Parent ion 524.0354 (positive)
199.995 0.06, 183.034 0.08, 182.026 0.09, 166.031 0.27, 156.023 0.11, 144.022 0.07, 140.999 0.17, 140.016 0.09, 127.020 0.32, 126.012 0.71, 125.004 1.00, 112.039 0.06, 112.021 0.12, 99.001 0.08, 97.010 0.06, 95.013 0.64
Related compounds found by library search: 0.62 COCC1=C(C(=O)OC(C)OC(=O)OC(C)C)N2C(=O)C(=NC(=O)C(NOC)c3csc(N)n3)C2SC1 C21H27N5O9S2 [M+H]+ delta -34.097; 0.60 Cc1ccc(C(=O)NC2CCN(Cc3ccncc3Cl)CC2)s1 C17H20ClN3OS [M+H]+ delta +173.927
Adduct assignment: [M+H]+
Neutral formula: C19H17N5O7S3
Fragment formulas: 126.012 C4H4N3S+; 125.004 C4H3N3S+; 95.013 C5H3O2+
Which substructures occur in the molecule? carboxylic acid; amide; lactam; thioether; furan; thiazole
Propose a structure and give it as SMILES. CON=C(C(=O)NC1C(=O)N2C(C(=O)O)=C(CSC(=O)c3ccco3)CSC12)c1csc(N)n1
State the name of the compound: Ceftiofur
Which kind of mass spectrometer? Orbitrap ID-X
Which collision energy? NCE 60%
